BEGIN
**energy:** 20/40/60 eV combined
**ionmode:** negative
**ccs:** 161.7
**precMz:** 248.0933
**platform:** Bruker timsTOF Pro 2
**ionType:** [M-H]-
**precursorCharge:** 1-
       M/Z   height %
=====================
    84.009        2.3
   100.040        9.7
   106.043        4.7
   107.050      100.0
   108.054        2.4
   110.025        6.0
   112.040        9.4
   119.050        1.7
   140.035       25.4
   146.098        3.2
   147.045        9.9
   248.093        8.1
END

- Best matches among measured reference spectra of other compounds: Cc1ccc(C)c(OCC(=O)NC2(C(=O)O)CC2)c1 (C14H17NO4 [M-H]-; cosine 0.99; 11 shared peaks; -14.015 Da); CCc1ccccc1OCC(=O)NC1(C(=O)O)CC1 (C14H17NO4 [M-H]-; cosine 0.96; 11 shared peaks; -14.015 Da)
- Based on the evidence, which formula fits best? C13H15NO4
- Product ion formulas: 147.045 C9H7O2-; 140.035 C6H6NO3-; 107.050 C7H7O-
- What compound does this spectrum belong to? 1-[2-(2-methylphenoxy)acetamido]cyclopropane-1-carboxylic acid
- Which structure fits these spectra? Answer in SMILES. Cc1ccccc1OCC(=O)NC1(C(=O)O)CC1
